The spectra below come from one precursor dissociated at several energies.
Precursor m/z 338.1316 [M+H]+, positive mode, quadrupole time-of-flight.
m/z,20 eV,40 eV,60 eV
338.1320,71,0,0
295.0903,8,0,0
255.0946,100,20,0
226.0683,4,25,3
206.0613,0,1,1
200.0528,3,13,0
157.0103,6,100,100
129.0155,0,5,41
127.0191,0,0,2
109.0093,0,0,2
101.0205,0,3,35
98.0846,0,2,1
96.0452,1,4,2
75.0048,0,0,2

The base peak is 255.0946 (C12H13F2N2O2+) when the collision energy is low and 157.0103 (C7H3F2O2+) when it is high.
fragments	255.0946 C12H13F2N2O2+, 226.0683 C11H10F2NO2+, 200.0528 C9H8F2NO2+, 157.0103 C7H3F2O2+, 129.0155 C6H3F2O+, 101.0205 C5H3F2+
formula	C16H17F2N3O3
smiles	c1(F)c(O)ccc(F)c1C(=O)N1CCN(Cc2cc(C)no2)CC1
